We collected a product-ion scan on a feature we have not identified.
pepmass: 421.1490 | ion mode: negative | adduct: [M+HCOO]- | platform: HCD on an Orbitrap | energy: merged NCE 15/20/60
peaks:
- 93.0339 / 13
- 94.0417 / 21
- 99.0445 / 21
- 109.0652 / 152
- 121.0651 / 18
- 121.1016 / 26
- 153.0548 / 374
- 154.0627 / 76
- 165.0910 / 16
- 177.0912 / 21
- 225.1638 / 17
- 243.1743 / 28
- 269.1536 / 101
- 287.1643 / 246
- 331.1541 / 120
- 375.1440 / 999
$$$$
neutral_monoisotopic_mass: 376.1522
Which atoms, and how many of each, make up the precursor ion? C21H25O9-
Dominant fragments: 375.1440 C20H23O7-, 331.1541 C19H23O5-, 287.1643 C18H23O3-, 153.0548 C8H9O3-, 109.0652 C7H9O-
What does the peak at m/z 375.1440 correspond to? C20H23O7-
Which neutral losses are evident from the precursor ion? CH2O2 (formic acid from the adduct) to 375.1440
Chemical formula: C20H24O7
Ring/double-bond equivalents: 9
Class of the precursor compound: Prenol lipids
Annotated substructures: carboxylic acid, lactone, alcohol
Best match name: Demethoxydeacetoxypseudolaric acid b
Structure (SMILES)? CC(=CC=CC1(C)OC(=O)C23CC=C(C(=O)O)CCC2(O)C1CC3)C(=O)O
